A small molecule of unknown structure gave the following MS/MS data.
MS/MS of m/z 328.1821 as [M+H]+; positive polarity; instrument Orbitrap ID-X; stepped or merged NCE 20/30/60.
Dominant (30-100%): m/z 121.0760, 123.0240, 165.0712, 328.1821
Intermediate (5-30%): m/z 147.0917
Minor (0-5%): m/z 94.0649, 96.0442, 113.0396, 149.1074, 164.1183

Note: [M+H]+ assumed; M = 328.1821 - 1.0073 = 327.1748 Da.
formula_candidates=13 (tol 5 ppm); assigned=C19H22FN3O; error=+0.4 ppm; rdbe=10
Explaining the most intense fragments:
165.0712 C10H10FO+, loss of C9H13N3
147.0917 C9H11N2+, loss of C10H12FNO
123.0240 C7H4FO+, loss of C12H19N3
121.0760 C7H9N2+, loss of C12H14FNO
96.0442 C5H6NO+, loss of C14H17FN2
Name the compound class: Organic oxygen compounds > Organooxygen compounds > Carbonyl compounds
The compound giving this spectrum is Azaperone, C19H22FN3O, SMILES O=C(CCCN1CCN(c2ccccn2)CC1)c1ccc(F)cc1.
